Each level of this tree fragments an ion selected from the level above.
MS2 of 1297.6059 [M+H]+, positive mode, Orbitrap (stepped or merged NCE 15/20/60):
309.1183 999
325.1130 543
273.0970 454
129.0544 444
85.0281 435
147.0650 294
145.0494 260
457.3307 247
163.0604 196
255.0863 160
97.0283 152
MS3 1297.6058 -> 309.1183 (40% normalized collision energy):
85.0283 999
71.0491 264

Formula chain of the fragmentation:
C60H97O30+ -(C48H76O21)-> C12H21O9+
Formula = C60H96O30
Class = Lipids and lipid-like molecules > Prenol lipids > Terpene glycosides
Smiles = CC1OC(OC2C(CO)OC(OCC3OC(OC(=O)C45CCC(C)(C)CC4C4=CCC6C7(C)CC(O)C(OC8OC(CO)C(O)C(O)C8O)C(C)(C(=O)O)C7CCC6(C)C4(C)CC5)C(OC4OC(CO)C(O)C(O)C4O)C(O)C3O)C(O)C2O)C(O)C(O)C1O
